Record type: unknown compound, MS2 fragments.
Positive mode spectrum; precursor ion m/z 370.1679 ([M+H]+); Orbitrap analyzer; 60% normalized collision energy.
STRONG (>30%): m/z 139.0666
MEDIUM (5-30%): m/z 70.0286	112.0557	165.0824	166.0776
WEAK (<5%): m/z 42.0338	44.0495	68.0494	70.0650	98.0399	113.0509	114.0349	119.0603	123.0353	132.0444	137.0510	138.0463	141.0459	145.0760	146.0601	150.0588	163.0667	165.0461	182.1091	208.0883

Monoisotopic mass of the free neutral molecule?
369.1601
Identify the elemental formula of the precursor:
C19H21FN5O2+
For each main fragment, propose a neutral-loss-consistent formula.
166.0776 C8H9FN3+, 165.0824 C9H10FN2+, 139.0666 C7H8FN2+
State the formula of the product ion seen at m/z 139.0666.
C7H8FN2+
Precursor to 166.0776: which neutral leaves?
C11H12N2O2
MolecularFormula:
C19H20FN5O2
Degree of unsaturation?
12
Anyone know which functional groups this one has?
lactam; aniline nitrogen; urea; benzene ring; pyridine; piperazine; aryl fluoride
Canonical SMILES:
C1(=O)NCCc2ccc(NC(=O)N3CCN(c4ncccc4F)CC3)cc21
